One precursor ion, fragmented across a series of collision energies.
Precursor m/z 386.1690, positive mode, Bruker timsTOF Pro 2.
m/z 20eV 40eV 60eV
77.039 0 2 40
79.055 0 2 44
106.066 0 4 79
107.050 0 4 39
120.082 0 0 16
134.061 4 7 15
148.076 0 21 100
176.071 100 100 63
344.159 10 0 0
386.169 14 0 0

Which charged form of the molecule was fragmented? [M+H]+
Which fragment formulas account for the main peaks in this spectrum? 79.055 C6H7+; 77.039 C6H5+
What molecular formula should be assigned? C18H22F3N3O3
Name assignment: 3-acetamido-4-methyl-N-{[1-(2,2,2-trifluoroacetyl)piperidin-4-yl]methyl}benzamide
Enter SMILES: C1(CNC(=O)c2ccc(C)c(NC(C)=O)c2)CCN(C(=O)C(F)(F)F)CC1
